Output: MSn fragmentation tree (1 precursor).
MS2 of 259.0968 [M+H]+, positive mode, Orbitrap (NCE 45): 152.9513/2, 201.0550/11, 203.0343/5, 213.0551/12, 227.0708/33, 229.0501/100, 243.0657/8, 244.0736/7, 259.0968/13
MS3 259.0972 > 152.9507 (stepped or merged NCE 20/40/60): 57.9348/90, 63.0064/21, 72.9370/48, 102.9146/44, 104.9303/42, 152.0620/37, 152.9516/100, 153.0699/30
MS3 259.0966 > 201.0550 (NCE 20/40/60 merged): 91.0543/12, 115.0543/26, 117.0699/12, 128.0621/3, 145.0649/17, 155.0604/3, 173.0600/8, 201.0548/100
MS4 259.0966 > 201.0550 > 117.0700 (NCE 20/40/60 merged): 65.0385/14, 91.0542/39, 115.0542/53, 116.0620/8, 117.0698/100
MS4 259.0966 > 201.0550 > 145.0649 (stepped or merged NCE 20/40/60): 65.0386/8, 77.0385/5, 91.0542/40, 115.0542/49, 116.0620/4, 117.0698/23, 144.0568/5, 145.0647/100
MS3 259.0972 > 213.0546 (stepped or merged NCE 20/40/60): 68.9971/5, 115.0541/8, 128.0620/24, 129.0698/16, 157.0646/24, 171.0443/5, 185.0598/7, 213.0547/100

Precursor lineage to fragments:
C15H15O4+ -(C3H6O)-> C12H9O3+ -(C2O2)-> C10H9O+
C15H15O4+ -(C2H6O)-> C13H9O3+
Which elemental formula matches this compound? C15H14O4. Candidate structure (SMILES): COc1c2c(cc3oc(=O)ccc13)OC(C)(C)C=C2. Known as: Xanthoxyletin. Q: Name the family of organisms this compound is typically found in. Rutaceae.
